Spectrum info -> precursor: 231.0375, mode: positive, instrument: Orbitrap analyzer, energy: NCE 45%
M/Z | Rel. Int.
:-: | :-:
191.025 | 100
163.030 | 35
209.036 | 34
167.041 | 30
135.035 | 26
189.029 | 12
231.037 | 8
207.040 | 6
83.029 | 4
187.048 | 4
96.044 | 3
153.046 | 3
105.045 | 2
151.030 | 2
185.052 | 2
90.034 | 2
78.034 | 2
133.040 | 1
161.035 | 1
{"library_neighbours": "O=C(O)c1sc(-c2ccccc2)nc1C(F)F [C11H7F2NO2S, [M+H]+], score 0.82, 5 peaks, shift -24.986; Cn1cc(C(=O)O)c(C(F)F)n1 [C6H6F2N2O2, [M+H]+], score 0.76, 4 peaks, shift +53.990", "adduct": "[M+H]+", "candidate_formulas": "C9H5F3N2O2 (-0.4 ppm), C5H11ClN2O6 (-1.5 ppm), C14H8ClF (+1.6 ppm); 11 CHNOPSFCl formulas within 5 ppm", "formula": "C9H5F3N2O2", "precursor_ion": "C9H6F3N2O2+", "fragments": "191.025 C9H4FN2O2+; 167.041 C8H5F2N2+; 163.030 C8H4FN2O+", "smiles": "O=C(O)c1c(C(F)(F)F)nc2ccccn12"}
